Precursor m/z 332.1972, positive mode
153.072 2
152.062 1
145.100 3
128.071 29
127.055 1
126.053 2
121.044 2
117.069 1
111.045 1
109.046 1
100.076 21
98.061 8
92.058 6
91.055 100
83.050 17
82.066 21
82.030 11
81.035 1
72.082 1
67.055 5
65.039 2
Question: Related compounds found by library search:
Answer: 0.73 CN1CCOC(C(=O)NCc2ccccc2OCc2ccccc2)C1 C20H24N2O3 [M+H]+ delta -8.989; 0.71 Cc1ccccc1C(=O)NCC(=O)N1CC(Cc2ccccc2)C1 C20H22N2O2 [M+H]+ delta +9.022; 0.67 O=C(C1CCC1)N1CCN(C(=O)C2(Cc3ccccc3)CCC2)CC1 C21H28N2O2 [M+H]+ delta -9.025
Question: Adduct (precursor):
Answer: [M+H]+
Question: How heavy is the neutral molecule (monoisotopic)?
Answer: 331.1896
Question: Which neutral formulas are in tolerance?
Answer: C18H25N3O3 (+1.0 ppm), C13H25F4N3O2 (+4.9 ppm), C16H24F3N3O (+8.4 ppm), C15H29N3O3S (-9.2 ppm); 24 CHNOPSFCl formulas within 10 ppm
Question: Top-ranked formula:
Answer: C18H25N3O3
Question: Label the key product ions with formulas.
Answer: 128.071 C6H10NO2+; 91.055 C7H7+; 82.066 C5H8N+
Question: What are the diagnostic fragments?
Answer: 91.055 = benzyl/tropylium
Question: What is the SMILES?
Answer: NC(=O)C1CCC(CNC(=O)NC2CCCC2c2ccccc2)O1
Question: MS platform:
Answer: Bruker timsTOF Pro 2
Question: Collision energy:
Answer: 60 eV
Question: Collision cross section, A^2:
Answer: 176.9
